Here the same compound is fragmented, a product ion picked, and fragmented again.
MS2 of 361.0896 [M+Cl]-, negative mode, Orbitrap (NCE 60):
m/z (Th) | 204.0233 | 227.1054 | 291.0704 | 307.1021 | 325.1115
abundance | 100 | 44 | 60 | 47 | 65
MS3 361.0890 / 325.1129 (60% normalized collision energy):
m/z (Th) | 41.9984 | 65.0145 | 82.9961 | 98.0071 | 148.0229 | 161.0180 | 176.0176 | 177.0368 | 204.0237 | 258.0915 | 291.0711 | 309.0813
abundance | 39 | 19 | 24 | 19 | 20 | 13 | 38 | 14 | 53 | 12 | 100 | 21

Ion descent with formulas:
C17H18ClN4OS-, minus ClH gives C17H17N4OS-
Question: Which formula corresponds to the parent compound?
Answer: C17H18N4OS
Question: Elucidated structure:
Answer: Cc1sc(-c2ccn[nH]2)cc1NC(=O)c1cccc(N(C)C)c1
Question: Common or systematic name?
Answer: 3-(DIMETHYLAMINO)-N-[2-METHYL-5-(1H-PYRAZOL-5-YL)THIOPHEN-3-YL]BENZAMIDE
